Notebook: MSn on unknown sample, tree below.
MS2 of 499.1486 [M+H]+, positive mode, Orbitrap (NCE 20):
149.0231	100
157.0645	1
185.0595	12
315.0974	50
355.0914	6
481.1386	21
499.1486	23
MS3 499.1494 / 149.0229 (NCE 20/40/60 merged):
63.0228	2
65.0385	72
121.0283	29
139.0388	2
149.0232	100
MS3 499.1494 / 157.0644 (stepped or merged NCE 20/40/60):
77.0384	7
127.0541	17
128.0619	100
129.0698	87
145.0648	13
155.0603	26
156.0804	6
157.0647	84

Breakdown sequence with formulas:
C28H23N2O7+, minus C20H18N2O4 gives C8H5O3+
C28H23N2O7+, minus C17H14N2O6 gives C11H9O+
formula	C28H22N2O7
smiles	C(=O)(Oc1ccc(C=NNC(=O)COc2cccc3ccccc23)cc1OC)c1ccc2c(c1)OCO2
